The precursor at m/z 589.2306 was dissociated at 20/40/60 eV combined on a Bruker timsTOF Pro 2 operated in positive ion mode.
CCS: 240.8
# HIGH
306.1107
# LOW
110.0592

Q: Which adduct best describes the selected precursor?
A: [2M+Na]+
Q: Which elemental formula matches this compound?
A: C17H17NO3
Q: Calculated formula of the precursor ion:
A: C34H34N2NaO6+
Q: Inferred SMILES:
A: O=C(c1ccoc1C1CC1)N1c2ccccc2CC1CO
